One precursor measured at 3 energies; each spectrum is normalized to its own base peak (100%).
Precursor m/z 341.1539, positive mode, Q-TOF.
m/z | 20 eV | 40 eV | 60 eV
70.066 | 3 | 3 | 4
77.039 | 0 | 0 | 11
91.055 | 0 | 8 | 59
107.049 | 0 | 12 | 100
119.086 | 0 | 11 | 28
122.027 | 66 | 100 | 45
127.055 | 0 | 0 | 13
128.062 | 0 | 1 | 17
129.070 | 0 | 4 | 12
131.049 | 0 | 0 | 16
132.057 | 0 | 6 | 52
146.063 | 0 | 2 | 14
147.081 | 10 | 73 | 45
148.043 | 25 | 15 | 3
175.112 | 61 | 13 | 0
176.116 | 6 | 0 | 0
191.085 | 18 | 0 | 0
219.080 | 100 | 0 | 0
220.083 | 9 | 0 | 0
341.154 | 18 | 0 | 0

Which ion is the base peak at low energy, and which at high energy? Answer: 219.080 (C8H15N2O3S+) and 107.049 (C7H7O+), respectively.
{"adduct": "[M+H]+", "formula": "C16H24N2O4S", "smiles": "CCOc1ccc(C2CCCN2C(=O)CN(C)S(C)(=O)=O)cc1"}
